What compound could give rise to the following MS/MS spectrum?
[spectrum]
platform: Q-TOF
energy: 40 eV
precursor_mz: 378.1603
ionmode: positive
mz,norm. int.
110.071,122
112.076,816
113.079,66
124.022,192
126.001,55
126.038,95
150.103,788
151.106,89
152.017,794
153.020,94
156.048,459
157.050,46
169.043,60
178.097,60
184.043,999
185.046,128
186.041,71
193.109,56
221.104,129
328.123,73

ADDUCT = [M+H]+
FORMULA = C17H23N5O3S
SMILES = c1cn(C)nc1N1CCCC(NC(=O)c2sc(C(C)OC)nc2C)C1=O
